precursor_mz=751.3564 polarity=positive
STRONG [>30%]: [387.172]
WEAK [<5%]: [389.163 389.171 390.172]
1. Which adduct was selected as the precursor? [2M+Na]+
2. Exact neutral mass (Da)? 364.1821
3. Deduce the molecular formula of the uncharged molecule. C19H28N2O3S
4. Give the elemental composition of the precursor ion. C38H56N4NaO6S2+
5. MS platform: Bruker timsTOF Pro 2
6. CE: 40 eV
7. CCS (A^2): 269.7
